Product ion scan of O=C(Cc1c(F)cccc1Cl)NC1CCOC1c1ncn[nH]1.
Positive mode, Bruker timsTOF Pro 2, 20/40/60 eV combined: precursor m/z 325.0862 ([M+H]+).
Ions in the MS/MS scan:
ProductMz | Abundance [%] | label
----- | ----- | -----
82.040 | 3 | C3H4N3+
84.056 | 3 | C3H6N3+
107.030 | 4 | C7H4F+
110.072 | 11 | 
120.056 | 4 | C6H6N3+
125.083 | 13 | C5H9N4+
137.083 | 36 | C6H9N4+
138.067 | 8 | C6H8N3O+
143.006 | 71 | C7H5ClF+
155.093 | 100 | 
289.066 | 3 | C14H11ClFN4+
307.076 | 11 | C14H13ClFN4O+
325.087 | 66 | C14H15ClFN4O2+
